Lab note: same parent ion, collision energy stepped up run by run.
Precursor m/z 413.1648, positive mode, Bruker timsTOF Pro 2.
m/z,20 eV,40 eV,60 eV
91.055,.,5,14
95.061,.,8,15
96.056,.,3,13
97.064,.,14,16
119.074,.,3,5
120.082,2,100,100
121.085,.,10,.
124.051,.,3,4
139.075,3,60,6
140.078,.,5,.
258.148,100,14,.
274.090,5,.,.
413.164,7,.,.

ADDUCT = [M+H]+
FORMULA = C21H24N4O3S
SMILES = c1(NC(=O)CCN(c2ccc(C)cc2)S(=O)(=O)c2ccc(C)cc2)cnn(C)c1
NAME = N-(1-methyl-1H-pyrazol-4-yl)-3-[N-(4-methylphenyl)-4-methylbenzenesulfonamido]propanamide
